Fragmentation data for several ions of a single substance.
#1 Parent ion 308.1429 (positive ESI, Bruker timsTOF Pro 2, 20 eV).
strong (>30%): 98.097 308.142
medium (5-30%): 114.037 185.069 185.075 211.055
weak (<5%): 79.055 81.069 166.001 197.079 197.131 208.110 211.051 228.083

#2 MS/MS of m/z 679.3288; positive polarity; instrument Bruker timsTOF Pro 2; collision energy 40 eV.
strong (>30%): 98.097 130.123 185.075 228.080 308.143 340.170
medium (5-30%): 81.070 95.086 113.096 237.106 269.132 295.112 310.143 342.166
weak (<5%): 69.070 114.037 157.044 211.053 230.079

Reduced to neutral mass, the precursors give 339.1618 from 308.1429 as [M+H-CH3OH]+; 339.1608 from 679.3288 as [2M+H]+.
1. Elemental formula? C16H25N3O3S
2. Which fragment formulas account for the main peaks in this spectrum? from the [M+H-CH3OH]+ precursor, 211.055 C9H11N2O2S+; 185.075 C8H13N2OS+; 114.037 C5H8NS+; 98.097 C6H12N+; 79.055 C6H7+
3. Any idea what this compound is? N-ethyl-4-[({[1-(2-methoxyethyl)cyclopropyl]methyl}carbamoyl)amino]-5-methylthiophene-2-carboxamide
4. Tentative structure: CCNC(=O)c1cc(NC(=O)NCC2(CCOC)CC2)c(C)s1
